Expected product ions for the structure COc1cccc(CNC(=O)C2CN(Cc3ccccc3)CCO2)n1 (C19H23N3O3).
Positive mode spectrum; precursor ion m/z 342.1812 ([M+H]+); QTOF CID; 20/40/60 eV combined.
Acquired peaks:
strong (>30%): 91.0546 [C7H7+] 342.1821 [C19H24N3O3+]
medium (5-30%): 176.1076 [C11H14NO+] 122.0605 [C7H8NO+]
weak (<5%): 139.0869 [C7H11N2O+] 65.0390 [C5H5+] 212.1071 137.0713 [C7H9N2O+]
Ion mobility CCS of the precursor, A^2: 182.9
